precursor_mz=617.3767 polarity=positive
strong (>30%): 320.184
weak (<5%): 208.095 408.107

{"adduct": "[2M+Na]+", "neutral_mass": "297.1940", "formula": "C16H27NO4", "smiles": "CCC(=O)N1CCCCC1C(=O)OC1CCCC(OC)C1", "name": "3-methoxycyclohexyl 1-propanoylpiperidine-2-carboxylate", "instrument": "Bruker timsTOF Pro 2", "collision_energy": "40 eV", "ccs": "238.9"}
